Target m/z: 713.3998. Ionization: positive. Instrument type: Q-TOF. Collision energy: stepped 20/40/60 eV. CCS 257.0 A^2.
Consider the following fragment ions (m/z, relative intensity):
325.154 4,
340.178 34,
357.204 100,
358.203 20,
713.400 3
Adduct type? [2M+H]+. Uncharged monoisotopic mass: 356.1961. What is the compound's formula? C18H24N6O2. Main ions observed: 357.204 C18H25N6O2+, 340.178 C18H22N5O2+. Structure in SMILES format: CC1c2nnc(C3CCCC3)n2CCN1C(=O)c1cc(C(N)=O)cn1C.
